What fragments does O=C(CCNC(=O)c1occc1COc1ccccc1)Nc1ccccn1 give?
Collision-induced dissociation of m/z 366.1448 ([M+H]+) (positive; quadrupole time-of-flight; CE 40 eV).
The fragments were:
78.034;12 95.061;43 96.044;3 107.061;17 109.029;13 121.040;8 124.040;48 131.061;48 136.040;61 145.065;7 149.071;100 173.062;16 200.082;8 201.060;76 212.082;11 272.102;4
